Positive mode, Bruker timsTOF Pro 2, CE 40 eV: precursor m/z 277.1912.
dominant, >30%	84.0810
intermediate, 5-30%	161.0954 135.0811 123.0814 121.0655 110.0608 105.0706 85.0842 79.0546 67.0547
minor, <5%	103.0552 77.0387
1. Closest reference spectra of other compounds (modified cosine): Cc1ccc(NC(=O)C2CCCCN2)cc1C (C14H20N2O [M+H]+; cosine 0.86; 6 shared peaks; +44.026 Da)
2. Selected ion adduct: [M+H]+
3. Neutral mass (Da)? 276.1838
4. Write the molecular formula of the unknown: C16H24N2O2
5. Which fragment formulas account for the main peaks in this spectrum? 161.0954 C11H13O+; 135.0811 C9H11O+; 121.0655 C8H9O+; 110.0608 C6H8NO+; 105.0706 C8H9+; 84.0810 C5H10N+; 79.0546 C6H7+; 67.0547 C5H7+
6. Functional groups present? urea, benzene ring, piperidine
7. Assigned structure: CCNC(=O)N1CCC(Oc2cc(C)ccc2C)CC1
